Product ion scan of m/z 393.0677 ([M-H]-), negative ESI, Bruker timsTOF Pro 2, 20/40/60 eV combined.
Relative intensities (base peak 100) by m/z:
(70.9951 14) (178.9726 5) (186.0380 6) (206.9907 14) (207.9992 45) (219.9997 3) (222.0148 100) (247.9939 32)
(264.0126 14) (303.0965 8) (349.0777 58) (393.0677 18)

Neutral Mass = 394.0754
Precursor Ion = C18H18ClN2O4S-
Fragments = 349.0777 C17H18ClN2O2S-; 247.9939 C12H7ClNOS-; 219.9997 C11H7ClNS-; 207.9992 C10H7ClNS-; 186.0380 C11H8NS-; 178.9726 C9H4ClS-
Neutral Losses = CO2 (carbon dioxide) to 349.0777
Formula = C18H19ClN2O4S
Rdbe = 10
Groups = carboxylic acid; amide; benzene ring; thiazole; aryl chloride
Name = 2-{1-[2-(3-chlorophenyl)-4-methyl-1,3-thiazol-5-yl]-N-(oxan-4-yl)formamido}acetic acid
Smiles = Cc1nc(-c2cccc(Cl)c2)sc1C(=O)N(CC(=O)O)C1CCOCC1
